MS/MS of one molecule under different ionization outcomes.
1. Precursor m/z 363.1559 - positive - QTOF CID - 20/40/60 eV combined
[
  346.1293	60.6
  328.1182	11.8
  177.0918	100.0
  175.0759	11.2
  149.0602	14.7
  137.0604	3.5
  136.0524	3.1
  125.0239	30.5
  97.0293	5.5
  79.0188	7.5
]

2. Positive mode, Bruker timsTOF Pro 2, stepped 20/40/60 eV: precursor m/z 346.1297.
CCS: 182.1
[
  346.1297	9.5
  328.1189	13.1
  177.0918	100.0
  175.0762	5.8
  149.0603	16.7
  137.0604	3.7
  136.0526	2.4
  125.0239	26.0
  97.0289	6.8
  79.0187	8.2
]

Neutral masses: 345.1221 from 363.1559 as [M+NH4]+; 345.1224 from 346.1297 as [M+H]+.
Formula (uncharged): C18H19NO6
Note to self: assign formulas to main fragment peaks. from the [M+H]+ precursor, 328.1189 C18H18NO5+; 177.0918 C11H13O2+; 149.0603 C9H9O2+; 125.0239 C6H5O3+; 79.0187 C5H3O+
Name: 5-{[2-(2,3-dihydro-1,4-benzodioxin-6-yl)-2-methylpropanamido]methyl}furan-2-carboxylic acid
Enter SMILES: CC(C)(C(=O)NCc1ccc(C(=O)O)o1)c1ccc2c(c1)OCCO2
